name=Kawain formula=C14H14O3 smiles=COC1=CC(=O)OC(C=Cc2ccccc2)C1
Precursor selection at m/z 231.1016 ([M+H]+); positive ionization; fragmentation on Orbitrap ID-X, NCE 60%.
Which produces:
- INTENSE, 30-100%: 152.0619	115.0540	128.0618	153.0697	91.0540
- MODERATE, 5-30%: 129.0697	169.0648	68.9968	95.0489	141.0698	154.0776
